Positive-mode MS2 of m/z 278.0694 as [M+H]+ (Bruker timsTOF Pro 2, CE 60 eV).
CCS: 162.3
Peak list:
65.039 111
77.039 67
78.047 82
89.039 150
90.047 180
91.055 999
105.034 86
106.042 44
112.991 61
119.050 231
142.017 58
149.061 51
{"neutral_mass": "277.0618", "fragments": "119.050 C8H7O+; 112.991 C4H2ClN2+; 105.034 C7H5O+; 91.055 C7H7+; 90.047 C7H6+; 89.039 C7H5+; 78.047 C6H6+; 77.039 C6H5+", "formula": "C13H12ClN3O2", "smiles": "c1(CNc2ncc(Cl)cn2)cccc(C(=O)OC)c1"}
